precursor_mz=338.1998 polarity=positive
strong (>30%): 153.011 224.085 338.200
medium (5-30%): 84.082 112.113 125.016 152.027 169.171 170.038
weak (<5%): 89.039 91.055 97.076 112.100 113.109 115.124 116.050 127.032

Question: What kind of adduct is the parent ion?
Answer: [M+H]+
Question: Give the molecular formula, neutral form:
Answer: C18H28ClN3O
Question: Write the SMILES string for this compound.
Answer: CCN1CCN(CC(C)(C)NC(=O)c2ccc(C)cc2Cl)CC1
Question: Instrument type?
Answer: Bruker timsTOF Pro 2
Question: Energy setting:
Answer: stepped 20/40/60 eV
Question: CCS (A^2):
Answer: 182.0
